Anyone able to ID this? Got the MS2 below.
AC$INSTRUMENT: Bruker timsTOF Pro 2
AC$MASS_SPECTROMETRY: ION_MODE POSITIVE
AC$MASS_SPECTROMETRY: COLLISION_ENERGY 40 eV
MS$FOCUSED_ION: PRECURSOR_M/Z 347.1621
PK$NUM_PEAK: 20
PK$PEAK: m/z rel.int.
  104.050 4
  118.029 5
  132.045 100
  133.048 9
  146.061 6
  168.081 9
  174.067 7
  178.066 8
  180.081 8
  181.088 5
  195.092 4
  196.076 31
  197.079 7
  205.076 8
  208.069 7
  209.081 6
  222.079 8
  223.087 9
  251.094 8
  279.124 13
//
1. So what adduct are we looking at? [M+H]+
2. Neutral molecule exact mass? 346.1542
3. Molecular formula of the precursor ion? C19H19N6O+
4. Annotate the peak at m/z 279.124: C16H15N4O+
5. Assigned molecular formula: C19H18N6O
6. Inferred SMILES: CCn1nnc2cc(C(=O)Nc3cccc(Cn4ccnc4)c3)ccc21
7. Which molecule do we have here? 1-ethyl-N-{3-[(1H-imidazol-1-yl)methyl]phenyl}-1H-1,2,3-benzotriazole-5-carboxamide
